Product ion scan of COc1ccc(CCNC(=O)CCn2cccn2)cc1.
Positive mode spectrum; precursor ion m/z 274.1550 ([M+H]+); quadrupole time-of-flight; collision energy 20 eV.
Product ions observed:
123.056  84 / 135.081  100 / 152.108  6 / 206.118  93 / 274.156  17
CCS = 161.5
